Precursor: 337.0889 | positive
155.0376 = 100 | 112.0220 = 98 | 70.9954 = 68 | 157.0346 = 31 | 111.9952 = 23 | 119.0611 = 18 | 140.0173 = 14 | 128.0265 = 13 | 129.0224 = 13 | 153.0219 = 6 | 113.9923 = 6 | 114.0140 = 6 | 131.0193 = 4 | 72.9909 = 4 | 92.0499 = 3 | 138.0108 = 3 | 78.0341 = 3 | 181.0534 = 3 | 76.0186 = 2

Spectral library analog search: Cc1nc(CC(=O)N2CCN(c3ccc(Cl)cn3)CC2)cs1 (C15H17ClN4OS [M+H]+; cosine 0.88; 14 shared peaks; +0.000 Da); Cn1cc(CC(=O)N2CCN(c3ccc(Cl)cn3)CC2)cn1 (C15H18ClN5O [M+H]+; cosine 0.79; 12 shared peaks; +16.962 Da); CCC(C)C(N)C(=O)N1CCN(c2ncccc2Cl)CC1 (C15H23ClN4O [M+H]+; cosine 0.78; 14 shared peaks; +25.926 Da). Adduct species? [M+H]+. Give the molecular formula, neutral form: C15H17ClN4OS. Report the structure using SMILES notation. Cc1nc(CC(=O)N2CCN(c3ncccc3Cl)CC2)cs1. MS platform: Bruker timsTOF Pro 2. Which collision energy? 60 eV. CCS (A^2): 180.2.
